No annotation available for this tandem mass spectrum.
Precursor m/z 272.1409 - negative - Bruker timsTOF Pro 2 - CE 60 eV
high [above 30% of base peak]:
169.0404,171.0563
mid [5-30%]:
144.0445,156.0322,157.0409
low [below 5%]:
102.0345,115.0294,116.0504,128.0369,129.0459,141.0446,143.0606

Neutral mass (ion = [M-H]-): 272.1409 + 1.0073 = 273.1482 Da.
Mass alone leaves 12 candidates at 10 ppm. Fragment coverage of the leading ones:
C15H19N3O2 +1.6 ppm, 100%
C10H20ClN7 +4.8 ppm, 90%
C8H16FN9O +7.3 ppm, 98%
Rather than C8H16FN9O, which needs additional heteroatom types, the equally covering C15H19N3O2 is selected (+1.6 ppm, RDBE 8).
Fragment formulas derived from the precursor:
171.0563 C10H7N2O-, loss of C5H11NO
169.0404 C10H5N2O-, loss of C5H13NO
157.0409 C9H5N2O-, loss of C6H13NO
156.0322 C9H4N2O-, loss of C6H14NO
144.0445 C9H6NO-, loss of C6H12N2O
Annotation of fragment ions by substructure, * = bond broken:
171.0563 *n1cc2c(c(C#N)c1=O)CCCC2
144.0445 *c1c2c(cn(*)c1=O)CCCC2
Taken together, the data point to CC(C)NC(=O)Cn1cc2c(c(C#N)c1=O)CCCC2 (C15H19N3O2).
